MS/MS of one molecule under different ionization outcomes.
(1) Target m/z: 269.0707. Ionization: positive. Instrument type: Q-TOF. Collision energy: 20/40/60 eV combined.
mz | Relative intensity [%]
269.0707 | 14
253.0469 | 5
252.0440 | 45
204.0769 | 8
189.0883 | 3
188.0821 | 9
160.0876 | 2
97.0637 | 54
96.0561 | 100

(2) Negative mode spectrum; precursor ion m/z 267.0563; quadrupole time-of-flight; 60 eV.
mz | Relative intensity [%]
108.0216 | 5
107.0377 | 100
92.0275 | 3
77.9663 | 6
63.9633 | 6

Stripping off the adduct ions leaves 268.0634 from 269.0707 as [M+H]+, 268.0636 from 267.0563 as [M-H]-.
FORMULA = C10H12N4O3S
FRAGMENTS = from the [M-H]- precursor, 77.9663 NO2S-; 63.9633 O2S-
NAME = 4-[(1-methyl-1H-1,2,4-triazol-5-yl)methoxy]benzene-1-sulfonamide
SMILES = Cn1ncnc1COc1ccc(S(N)(=O)=O)cc1
